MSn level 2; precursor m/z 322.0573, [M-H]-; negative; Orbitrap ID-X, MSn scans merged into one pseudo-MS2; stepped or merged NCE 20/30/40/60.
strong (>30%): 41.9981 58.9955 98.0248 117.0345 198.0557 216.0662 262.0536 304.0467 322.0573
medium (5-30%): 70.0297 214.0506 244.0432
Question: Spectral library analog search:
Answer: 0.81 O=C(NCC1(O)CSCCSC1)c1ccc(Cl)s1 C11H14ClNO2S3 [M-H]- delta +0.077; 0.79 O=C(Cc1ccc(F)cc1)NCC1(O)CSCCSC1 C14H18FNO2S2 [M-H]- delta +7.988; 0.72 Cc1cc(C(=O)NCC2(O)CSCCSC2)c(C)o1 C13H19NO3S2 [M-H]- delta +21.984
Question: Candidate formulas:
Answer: C15H17NO3S2 (-1.3 ppm), C10H18ClN5OS2 (+1.4 ppm), C12H15F2NO5S (+2.1 ppm), C11H14FNO9 (-2.1 ppm); 34 CHNOPSFCl formulas within 5 ppm
Question: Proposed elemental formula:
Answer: C15H17NO3S2
Question: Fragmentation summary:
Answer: 304.0467 C15H14NO2S2-, 262.0536 C13H12NO3S-, 216.0662 C12H10NO3-, 198.0557 C12H8NO2-, 117.0345 C8H5O-, 98.0248 C4H4NO2-, 58.9955 C2H3S-, 41.9981 CNO-
Question: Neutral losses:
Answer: H2O (water) to 304.0467
Question: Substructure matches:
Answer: amide; alcohol; thioether; benzene ring; furan
Question: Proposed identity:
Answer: N-[(6-Hydroxy-1,4-dithiepan-6-yl)methyl]-1-benzofuran-2-carboxamide
Question: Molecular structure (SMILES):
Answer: O=C(NCC1(O)CSCCSC1)c1cc2ccccc2o1
